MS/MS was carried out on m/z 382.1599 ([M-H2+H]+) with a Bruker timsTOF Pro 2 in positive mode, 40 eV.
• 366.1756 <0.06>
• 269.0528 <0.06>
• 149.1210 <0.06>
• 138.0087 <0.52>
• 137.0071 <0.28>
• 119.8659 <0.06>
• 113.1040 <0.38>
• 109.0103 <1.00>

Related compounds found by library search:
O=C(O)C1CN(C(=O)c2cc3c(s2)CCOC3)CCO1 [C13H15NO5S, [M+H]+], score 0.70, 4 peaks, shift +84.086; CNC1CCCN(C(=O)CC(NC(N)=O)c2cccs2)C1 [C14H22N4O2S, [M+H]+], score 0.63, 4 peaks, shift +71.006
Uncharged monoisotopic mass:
383.1667
Which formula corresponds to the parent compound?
C21H25N3O2S
State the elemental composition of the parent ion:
C21H24N3O2S+
What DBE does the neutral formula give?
11
Which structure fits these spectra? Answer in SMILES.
O=C(CCc1ccsc1)N1CCN(C2CCN(c3ccccc3)C2=O)CC1
